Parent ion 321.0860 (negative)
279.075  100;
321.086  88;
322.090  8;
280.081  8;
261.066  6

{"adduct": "[M-H]-", "formula": "C16H13F3N2O2", "precursor_ion": "C16H12F3N2O2-", "fragments": "279.075 C14H10F3N2O-; 261.066 C14H8F3N2-", "neutral_losses": "C2H2O (ketene) to 279.075", "smiles": "CC(=O)Nc1cc(F)c(F)cc1NC(=O)c1ccc(F)cc1C", "instrument": "Bruker timsTOF Pro 2", "collision_energy": "20 eV", "ccs": "168.9"}
